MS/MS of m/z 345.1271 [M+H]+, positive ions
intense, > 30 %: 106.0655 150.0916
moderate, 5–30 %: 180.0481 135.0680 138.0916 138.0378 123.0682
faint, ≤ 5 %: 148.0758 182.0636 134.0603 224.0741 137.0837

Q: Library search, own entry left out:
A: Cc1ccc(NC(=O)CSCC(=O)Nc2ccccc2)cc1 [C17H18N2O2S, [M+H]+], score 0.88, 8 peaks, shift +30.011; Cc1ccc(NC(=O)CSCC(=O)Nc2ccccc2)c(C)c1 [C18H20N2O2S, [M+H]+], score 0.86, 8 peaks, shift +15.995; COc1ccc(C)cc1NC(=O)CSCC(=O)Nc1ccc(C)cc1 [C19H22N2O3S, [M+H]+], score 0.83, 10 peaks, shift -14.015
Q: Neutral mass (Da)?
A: 344.1195
Q: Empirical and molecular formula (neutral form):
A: C18H20N2O3S
Q: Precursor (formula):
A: C18H21N2O3S+
Q: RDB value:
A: 10
Q: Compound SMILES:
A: COc1ccc(C)cc1NC(=O)CSCC(=O)Nc1ccccc1
Q: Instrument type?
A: Bruker timsTOF Pro 2
Q: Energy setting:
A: 40 eV
Q: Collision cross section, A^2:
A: 188.6
